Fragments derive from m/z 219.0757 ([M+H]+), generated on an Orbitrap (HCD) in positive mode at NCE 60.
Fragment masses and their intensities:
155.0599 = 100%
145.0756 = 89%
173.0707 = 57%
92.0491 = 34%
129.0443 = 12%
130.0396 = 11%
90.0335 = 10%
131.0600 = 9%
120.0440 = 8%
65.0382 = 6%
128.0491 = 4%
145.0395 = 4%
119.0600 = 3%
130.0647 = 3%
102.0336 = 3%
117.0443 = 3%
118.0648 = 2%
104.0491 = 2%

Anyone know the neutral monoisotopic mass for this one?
218.0691
Assign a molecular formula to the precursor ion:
C11H11N2O3+
Major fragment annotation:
173.0707 C10H9N2O+; 155.0599 C10H7N2+; 145.0756 C9H9N2+; 131.0600 C8H7N2+; 129.0443 C8H5N2+
Give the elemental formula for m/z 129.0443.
C8H5N2+
Characteristic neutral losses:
CH2O2 (formic acid (or H2O + CO)) to 173.0707
What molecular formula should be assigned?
C11H10N2O3
How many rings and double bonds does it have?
8
Detected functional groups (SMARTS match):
carboxylic acid, benzene ring
Predicted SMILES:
c1ccc2nc(CCC(=O)O)c(=O)[nH]c2c1
